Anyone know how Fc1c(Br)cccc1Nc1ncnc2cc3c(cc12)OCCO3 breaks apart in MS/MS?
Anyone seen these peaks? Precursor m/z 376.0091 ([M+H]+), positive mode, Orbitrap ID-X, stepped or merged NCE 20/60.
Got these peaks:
 Peak m/z     Abund Annotation
=============================
 213.0699        15
 221.0586        32
 241.0647        26
 277.0849        16 C16H11N3O2+
 278.0927        21 C16H12N3O2+
 299.9769        13 C13H7BrN3O+
 302.9806        20
 376.0095       100 C16H12BrFN3O2+
